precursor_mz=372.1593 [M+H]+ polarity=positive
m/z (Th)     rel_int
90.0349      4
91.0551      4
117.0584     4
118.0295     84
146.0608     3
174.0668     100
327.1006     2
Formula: C19H22ClN5O
Precursor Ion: C19H23ClN5O+
Fragments: 174.0668 C9H8N3O+, 117.0584 C8H7N+, 91.0551 C7H7+
Diagnostic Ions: 91.0551 = benzyl/tropylium
Smiles: c1(Cl)ccccc1C(CNC(=O)c1ccc2c(c1)nnn2CC)N(C)C
Instrument: Bruker timsTOF Pro 2
Collision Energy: 40 eV
Ccs: 194.2
